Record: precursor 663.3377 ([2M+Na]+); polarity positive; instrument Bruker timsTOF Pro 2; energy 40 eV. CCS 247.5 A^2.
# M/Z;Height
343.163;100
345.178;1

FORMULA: C17H24N2O4
RDBE: 7
